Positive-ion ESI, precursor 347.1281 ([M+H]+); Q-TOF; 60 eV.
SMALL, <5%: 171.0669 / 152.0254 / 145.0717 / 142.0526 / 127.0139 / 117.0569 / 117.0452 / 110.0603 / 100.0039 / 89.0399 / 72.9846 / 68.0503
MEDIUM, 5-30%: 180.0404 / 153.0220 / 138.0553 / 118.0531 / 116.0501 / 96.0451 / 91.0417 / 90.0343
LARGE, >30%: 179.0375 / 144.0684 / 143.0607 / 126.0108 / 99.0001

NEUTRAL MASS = 346.1197
PRECURSOR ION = C17H20ClN4O2+
FRAGMENTS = 179.0375 C9H8ClN2+, 144.0684 C9H8N2+, 143.0607 C9H7N2+
FORMULA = C17H19ClN4O2
GROUPS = amide, benzene ring, imidazole, aryl chloride
SMILES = CCc1nc(C(=O)N(C)C(C)c2nc3cc(Cl)ccc3[nH]2)c(C)o1
